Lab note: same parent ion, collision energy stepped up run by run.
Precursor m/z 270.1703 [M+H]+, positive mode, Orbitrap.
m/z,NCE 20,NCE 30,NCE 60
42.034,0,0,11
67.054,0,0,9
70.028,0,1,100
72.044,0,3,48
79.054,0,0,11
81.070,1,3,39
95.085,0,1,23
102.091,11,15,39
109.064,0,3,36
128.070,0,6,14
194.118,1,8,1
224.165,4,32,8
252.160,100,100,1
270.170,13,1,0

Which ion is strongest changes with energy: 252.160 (C14H22NO3+) at the low end, 70.028 (C3H4NO+) at the high end.
{"fragments": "252.160 C14H22NO3+; 224.165 C13H22NO2+; 128.070 C6H10NO2+; 109.064 C7H9O+; 102.091 C5H12NO+; 95.085 C7H11+; 81.070 C6H9+; 79.054 C6H7+", "formula": "C14H23NO4", "smiles": "CC1COCCN1C(=O)CC1(CC(=O)O)CCCC1"}
